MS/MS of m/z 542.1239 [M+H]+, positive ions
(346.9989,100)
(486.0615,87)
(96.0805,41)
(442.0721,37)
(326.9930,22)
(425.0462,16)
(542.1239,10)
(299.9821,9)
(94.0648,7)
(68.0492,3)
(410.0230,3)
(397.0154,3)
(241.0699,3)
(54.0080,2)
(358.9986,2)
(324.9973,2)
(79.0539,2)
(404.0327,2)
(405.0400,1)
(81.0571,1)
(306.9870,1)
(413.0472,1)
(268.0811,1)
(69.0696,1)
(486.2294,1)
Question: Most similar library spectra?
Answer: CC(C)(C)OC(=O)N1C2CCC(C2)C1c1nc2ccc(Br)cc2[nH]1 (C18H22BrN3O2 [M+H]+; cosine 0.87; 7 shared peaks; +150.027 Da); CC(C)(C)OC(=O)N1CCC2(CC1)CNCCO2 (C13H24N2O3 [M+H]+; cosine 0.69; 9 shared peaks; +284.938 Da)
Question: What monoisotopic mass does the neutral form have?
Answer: 541.1176
Question: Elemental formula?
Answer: C27H26BrF2N3O2
Question: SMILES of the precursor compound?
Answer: CC(C)(C)OC(=O)N1CC2(CC2)CC1c1ncc(-c2ccc3c(c2)C(F)(F)c2cc(Br)ccc2-3)[nH]1
Question: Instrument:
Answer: Orbitrap ID-X, MSn scans merged into one pseudo-MS2
Question: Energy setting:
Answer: merged NCE 15/20/40/60
